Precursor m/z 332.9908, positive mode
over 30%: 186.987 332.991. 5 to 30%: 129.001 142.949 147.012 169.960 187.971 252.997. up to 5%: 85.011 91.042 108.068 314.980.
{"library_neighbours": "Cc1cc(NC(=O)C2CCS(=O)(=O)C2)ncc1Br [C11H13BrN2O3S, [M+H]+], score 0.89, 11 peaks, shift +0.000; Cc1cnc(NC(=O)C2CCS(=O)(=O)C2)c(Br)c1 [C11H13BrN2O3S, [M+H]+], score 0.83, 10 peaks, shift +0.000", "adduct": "[M+H]+", "formula": "C11H13BrN2O3S", "smiles": "Cc1nc(NC(=O)C2CCS(=O)(=O)C2)ccc1Br", "instrument": "Bruker timsTOF Pro 2", "collision_energy": "stepped 20/40/60 eV", "ccs": "164.1"}
